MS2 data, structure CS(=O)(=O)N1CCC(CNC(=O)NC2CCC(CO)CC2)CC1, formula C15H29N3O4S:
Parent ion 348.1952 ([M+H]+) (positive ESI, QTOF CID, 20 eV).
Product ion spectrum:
193.101; 100.0 / 176.075; 55.8 (C7H14NO2S+) / 348.196; 20.3 (C15H30N3O4S+) / 130.123; 5.6 (C7H16NO+) / 195.097; 5.1 / 219.080; 5.0 (C8H15N2O3S+) / 178.071; 2.8 / 236.107; 2.1 (C8H18N3O3S+)
